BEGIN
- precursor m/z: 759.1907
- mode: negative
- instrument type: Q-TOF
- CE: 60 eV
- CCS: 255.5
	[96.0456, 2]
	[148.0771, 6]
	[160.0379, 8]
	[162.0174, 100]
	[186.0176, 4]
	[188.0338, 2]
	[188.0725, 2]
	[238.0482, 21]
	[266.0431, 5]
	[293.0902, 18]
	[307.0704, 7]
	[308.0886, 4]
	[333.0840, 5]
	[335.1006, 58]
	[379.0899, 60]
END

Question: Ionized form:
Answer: [2M-H]-
Question: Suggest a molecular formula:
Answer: C18H15F3N2O4
Question: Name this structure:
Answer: 1-(4-{[5-(trifluoromethyl)pyridin-2-yl]oxy}benzoyl)pyrrolidine-2-carboxylic acid
Question: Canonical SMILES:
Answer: C1CC(C(=O)O)N(C(=O)c2ccc(Oc3ccc(C(F)(F)F)cn3)cc2)C1
